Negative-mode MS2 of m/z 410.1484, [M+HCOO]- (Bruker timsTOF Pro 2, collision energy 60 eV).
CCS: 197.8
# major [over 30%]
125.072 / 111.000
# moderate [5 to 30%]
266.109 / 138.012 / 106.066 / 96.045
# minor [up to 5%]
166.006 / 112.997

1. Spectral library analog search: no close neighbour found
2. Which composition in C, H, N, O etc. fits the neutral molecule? C18H24ClN3O3
3. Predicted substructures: amide; alcohol; urea; benzene ring; piperidine; pyrrolidine; aryl chloride
4. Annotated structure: CC(=O)N1CCC(NC(=O)N2CCC(O)C2c2ccc(Cl)cc2)CC1
